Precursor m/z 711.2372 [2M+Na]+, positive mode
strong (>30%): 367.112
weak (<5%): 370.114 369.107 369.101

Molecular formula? C15H24N2O3S2
Which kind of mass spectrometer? Bruker timsTOF Pro 2
Which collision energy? 40 eV
CCS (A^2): 253.4
